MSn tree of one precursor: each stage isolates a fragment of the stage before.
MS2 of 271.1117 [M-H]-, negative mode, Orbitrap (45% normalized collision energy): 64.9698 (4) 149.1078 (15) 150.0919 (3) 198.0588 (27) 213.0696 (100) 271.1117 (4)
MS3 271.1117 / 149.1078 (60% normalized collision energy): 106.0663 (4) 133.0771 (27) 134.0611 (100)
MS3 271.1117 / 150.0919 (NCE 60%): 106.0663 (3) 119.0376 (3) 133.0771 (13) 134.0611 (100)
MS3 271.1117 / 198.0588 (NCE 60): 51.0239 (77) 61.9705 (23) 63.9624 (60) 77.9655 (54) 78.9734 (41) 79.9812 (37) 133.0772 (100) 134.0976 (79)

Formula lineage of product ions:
C12H19N2O3S-, minus C3H7NO gives C9H12NO2S-
1. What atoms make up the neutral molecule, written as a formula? C12H20N2O3S
2. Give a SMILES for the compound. CC(O)CNS(=O)(=O)c1ccc(C(C)(C)C)nc1
